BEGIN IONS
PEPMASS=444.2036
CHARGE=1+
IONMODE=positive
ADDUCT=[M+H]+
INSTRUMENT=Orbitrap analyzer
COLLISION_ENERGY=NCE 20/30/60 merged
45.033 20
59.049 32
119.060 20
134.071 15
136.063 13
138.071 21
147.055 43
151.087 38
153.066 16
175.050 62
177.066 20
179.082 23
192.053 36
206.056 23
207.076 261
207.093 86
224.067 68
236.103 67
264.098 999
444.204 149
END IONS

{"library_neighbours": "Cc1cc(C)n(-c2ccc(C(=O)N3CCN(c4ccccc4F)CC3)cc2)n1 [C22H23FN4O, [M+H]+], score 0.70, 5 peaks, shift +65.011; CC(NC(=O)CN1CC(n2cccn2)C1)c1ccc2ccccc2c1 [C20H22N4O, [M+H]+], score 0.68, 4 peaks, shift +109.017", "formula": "C22H26FN5O4", "smiles": "COCCn1c(C(=O)N2CCN(c3ccccc3F)CC2)cc2c(=O)n(C)c(=O)n(C)c21"}
